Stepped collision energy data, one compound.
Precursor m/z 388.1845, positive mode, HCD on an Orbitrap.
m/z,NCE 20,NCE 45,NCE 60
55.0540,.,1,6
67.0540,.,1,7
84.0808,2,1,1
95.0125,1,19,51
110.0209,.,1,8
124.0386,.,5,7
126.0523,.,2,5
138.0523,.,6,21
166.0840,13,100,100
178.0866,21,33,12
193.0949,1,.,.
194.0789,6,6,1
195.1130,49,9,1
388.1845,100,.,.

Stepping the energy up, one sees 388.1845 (C18H25F3N3O3+) lose its lead to 166.0840 (C7H11F3N+).
Question: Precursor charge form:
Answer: [M+H]+
Question: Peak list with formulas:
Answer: 195.1130 C10H15N2O2+, 178.0866 C10H12NO2+, 166.0840 C7H11F3N+, 138.0523 C5H7F3N+, 95.0125 C5H3O2+
Question: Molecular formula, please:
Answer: C18H24F3N3O3
Question: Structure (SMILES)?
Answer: O=C(NC1CCN(C(=O)c2ccco2)CC1)C1CCCN(CC(F)(F)F)C1
